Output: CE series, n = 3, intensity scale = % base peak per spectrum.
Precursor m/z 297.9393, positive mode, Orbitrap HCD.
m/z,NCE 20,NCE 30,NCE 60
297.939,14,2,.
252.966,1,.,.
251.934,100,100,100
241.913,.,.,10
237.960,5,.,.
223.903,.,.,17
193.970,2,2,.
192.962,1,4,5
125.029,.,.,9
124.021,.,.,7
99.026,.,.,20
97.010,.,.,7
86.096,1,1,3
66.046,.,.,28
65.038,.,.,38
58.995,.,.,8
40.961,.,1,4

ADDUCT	[M+H]+
FRAGMENTS	251.934 C6H7INS+, 241.913 C4H5INOS+, 223.903 C4H3INS+
FORMULA	C7H8INO2S
SMILES	c1sc(I)nc1C(C)(C)C(=O)O
